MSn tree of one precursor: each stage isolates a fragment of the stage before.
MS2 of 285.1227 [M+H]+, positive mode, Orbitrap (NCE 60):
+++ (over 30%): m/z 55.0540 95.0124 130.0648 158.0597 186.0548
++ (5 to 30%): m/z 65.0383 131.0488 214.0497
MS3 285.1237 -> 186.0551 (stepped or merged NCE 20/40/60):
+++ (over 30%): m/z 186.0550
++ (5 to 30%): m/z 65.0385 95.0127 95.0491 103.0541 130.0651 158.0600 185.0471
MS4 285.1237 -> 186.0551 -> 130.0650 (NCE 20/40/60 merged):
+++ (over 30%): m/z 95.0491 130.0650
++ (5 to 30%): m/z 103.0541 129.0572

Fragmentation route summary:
C16H17N2O3+ -(C5H9NO)-> C11H8NO2+ -(C2O2)-> C9H8N+
formula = C16H16N2O3
smiles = O=C(Nc1cccc(C(=O)N2CCCC2)c1)c1ccco1
